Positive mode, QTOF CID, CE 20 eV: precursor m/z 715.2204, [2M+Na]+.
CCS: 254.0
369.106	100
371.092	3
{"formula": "C15H20F2N2O3S"}
